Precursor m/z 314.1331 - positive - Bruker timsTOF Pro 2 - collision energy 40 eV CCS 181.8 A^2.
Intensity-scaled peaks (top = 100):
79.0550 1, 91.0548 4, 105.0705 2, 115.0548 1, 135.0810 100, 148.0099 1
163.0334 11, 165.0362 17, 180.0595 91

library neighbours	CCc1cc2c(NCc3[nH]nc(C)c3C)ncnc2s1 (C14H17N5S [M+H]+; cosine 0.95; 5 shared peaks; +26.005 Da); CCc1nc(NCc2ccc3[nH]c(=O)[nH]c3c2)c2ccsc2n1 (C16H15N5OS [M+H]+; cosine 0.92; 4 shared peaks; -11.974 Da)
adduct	[M+H]+
neutral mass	313.1249
formula	C17H19N3OS
fragments	180.0595 C8H10N3S+, 163.0334 C8H7N2S+, 135.0810 C9H11O+, 91.0548 C7H7+
groups	phenol; benzene ring; thiophene; pyrimidine
smiles	CCc1cc2c(NCc3cc(C)c(O)c(C)c3)ncnc2s1
name	4-[({6-ethylthieno[2,3-d]pyrimidin-4-yl}amino)methyl]-2,6-dimethylphenol
